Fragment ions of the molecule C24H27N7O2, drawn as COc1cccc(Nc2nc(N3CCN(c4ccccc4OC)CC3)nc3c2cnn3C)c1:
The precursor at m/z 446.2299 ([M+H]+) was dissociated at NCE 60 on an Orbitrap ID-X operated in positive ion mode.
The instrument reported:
| m/z | Abundance |
| --- | --- |
| 120.044 | 116 |
| 150.091 | 86 |
| 254.103 | 246 |
| 254.129 | 77 |
| 281.115 | 253 |
| 282.123 | 252 |
| 297.146 | 999 |
| 323.162 | 130 |
